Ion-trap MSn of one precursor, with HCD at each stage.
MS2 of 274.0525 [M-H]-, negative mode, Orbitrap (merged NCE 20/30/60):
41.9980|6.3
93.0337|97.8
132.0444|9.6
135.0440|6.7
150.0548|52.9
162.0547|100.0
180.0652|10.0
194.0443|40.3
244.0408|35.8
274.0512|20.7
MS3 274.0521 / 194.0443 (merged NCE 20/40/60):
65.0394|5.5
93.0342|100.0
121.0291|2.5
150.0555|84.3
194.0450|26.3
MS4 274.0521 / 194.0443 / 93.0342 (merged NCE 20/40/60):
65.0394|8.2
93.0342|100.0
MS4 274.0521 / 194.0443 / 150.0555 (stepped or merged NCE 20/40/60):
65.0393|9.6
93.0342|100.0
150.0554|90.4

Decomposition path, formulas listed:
C11H10F2NO5-, minus C2H2F2O gives C9H8NO4-, minus C3H3NO3 gives C6H5O-
C11H10F2NO5-, minus C2H2F2O gives C9H8NO4-, minus CO2 gives C8H8NO2-
- Give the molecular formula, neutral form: C11H11F2NO5
- Inferred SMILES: O=C(NC(CO)C(=O)O)c1ccccc1OC(F)F
